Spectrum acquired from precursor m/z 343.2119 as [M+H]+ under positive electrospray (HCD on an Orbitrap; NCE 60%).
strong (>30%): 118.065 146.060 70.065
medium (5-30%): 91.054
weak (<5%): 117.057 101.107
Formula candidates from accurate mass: C9H24F2N10O2 (-1.6 ppm), C19H26N4O2 (-2.8 ppm), C11H28ClFN8O (-3.6 ppm), C13H31ClN4O4 (+3.6 ppm); 18 CHNOPSFCl formulas within 5 ppm. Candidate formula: C19H26N4O2. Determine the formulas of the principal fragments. 146.060 C9H8NO+, 118.065 C8H8N+, 117.057 C8H7N+, 91.054 C7H7+, 70.065 C4H8N+. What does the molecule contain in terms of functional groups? amide, tertiary amine, pyridine, piperazine, pyrrolidine. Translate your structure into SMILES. CN1CCN(C(=O)C2CCCN2C(=O)C2CC2c2ccncc2)CC1. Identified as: rac-1-methyl-4-{1-[(1R,2R)-2-(pyridin-4-yl)cyclopropanecarbonyl]pyrrolidine-2-carbonyl}piperazine.
